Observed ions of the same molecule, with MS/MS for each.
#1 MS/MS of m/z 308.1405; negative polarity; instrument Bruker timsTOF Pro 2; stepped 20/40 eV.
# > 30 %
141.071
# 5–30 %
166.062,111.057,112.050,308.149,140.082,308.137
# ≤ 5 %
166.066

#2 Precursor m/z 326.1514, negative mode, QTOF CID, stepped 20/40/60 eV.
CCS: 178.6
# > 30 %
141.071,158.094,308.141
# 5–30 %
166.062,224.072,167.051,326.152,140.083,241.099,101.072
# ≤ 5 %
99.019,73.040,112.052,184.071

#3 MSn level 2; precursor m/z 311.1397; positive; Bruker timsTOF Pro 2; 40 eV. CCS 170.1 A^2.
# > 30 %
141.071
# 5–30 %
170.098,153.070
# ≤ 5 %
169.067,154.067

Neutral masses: 327.1583 from 308.1405 as [M-H-H2O]-; 327.1587 from 326.1514 as [M-H]-; 327.1590 from 311.1397 as [M+H-NH3]+.
- MolecularFormula: C18H21N3O3
- Fragment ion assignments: from the [M-H]- precursor, 308.141 C18H18N3O2-; 224.072 C14H10NO2-; 166.062 C7H8N3O2-; 158.094 C6H12N3O2-; 141.071 C11H9-
- What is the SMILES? c1ccc2cccc(CC(=O)NCC(=O)N(CC)CC(N)=O)c2c1
